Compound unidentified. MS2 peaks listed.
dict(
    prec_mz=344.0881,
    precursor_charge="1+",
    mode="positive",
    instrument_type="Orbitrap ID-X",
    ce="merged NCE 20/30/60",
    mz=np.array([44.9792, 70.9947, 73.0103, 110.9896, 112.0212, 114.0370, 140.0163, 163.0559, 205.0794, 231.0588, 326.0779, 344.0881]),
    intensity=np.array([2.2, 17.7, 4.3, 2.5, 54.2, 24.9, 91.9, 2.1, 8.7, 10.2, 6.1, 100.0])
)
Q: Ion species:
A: [M+H]+
Q: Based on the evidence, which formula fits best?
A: C17H17N3OS2
Q: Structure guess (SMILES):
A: Cc1ccc(-c2nc(NC(=O)c3sc(C)nc3C)sc2C)cc1
